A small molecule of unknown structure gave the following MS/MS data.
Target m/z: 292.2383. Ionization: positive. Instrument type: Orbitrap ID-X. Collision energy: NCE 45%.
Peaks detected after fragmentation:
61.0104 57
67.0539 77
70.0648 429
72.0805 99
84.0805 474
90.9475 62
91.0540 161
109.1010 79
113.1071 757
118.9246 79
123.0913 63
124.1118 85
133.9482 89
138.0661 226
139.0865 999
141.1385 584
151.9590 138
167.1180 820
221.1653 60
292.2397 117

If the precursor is [M+H]+, then M = 292.2383 - 1.0073 = 291.2310 Da.
For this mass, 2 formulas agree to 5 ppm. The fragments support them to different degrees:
C17H29N3O -0.1 ppm, 92%
C14H30FN3O2 -4.1 ppm, 45%
C17H29N3O was retained as the molecular formula: -0.1 ppm, RDBE 5, best fragment agreement.
Product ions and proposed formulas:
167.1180 C9H15N2O+, loss of C8H15N
141.1385 C8H17N2+, loss of C9H13NO
139.0865 C7H11N2O+, loss of C10H19N
138.0661 C6H8N3O+, loss of C11H22
113.1071 C6H13N2+, loss of C11H17NO
91.0540 C7H7+, loss of C10H23N3O
84.0805 C5H10N+, loss of C12H20N2O
72.0805 C4H10N+, loss of C13H20N2O
70.0648 C4H8N+, loss of C13H22N2O; pyrrolinium (proline/pyrrolidine immonium)
Bond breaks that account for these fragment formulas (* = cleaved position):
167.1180 *C(=O)N1CCC(N2CCCC2)C1
141.1385 *N1CCC(N2CCCC2)C1
84.0805 *C(*)N1CCCC1
72.0805 *N1CCCC1
Structure: O=C(NCC12CCC(CC1)C2)N1CCC(N2CCCC2)C1 (C17H29N3O).
